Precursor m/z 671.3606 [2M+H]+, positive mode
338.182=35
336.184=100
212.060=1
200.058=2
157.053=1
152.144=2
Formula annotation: C18H26ClN3O. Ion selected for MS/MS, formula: C36H53Cl2N6O2+. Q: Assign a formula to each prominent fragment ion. 336.184 C18H27ClN3O+. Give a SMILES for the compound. CC(C)c1ncc(Cl)c(C(=O)N2CCCCC3CCCCC32)n1. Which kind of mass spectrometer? Bruker timsTOF Pro 2. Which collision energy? 40 eV. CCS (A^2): 252.5.
